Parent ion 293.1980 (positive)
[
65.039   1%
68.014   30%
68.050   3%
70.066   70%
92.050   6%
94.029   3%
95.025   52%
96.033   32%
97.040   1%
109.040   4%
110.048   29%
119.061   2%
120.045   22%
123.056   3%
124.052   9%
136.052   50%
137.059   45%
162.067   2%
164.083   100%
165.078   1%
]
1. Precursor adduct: [M+H]+
2. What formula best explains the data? C15H24N4O2
3. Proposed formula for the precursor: C15H25N4O2+
4. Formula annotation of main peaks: 164.083 C8H10N3O+; 95.025 C4H3N2O+; 70.066 C4H8N+
5. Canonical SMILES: CCOc1cc(N2CCCC2C(=O)N(CC)CC)ncn1
6. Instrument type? Bruker timsTOF Pro 2
7. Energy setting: 60 eV
8. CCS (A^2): 171.1
